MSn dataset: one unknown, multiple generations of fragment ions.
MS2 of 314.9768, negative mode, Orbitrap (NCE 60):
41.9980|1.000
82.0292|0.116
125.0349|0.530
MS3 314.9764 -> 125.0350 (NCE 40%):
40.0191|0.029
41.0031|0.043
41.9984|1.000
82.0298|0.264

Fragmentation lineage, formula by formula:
C12H9Cl2N2O2S- -(C7H4Cl2S)-> C5H5N2O2-
Ion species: [M-H]-
Provide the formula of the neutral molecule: C12H10Cl2N2O2S
Identify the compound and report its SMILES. O=c1cc(CSCc2ccc(Cl)c(Cl)c2)[nH]c(=O)[nH]1
